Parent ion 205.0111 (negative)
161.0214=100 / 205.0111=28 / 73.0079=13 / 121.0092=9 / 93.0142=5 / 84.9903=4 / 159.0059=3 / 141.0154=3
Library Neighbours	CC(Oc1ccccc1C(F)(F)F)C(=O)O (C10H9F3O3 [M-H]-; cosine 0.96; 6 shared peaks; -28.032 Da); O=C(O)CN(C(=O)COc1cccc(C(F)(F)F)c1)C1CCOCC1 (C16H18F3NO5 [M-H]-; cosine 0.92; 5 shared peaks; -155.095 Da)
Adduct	[M-H]-
Neutral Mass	206.0191
Candidate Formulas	C6H10N2O2S2 (0.0 ppm), C6H2N6O3 (-2.2 ppm), C5H10Cl2F2N2 (-2.6 ppm), C14H6S (-3.1 ppm), C8H5F3O3 (-3.4 ppm); 6 CHNOPSFCl formulas within 5 ppm
Formula	C8H5F3O3
Smiles	O=C(O)c1cc(O)cc(C(F)(F)F)c1
Instrument	Orbitrap ID-X
Collision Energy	NCE 20/30/60 merged
